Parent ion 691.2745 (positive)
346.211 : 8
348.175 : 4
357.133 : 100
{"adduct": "[2M+Na]+", "formula": "C19H18N4O2", "precursor_ion": "C38H36N8NaO4+", "fragments": "357.133 C19H18N4NaO2+", "instrument": "Bruker timsTOF Pro 2", "collision_energy": "20 eV", "ccs": "250.9"}
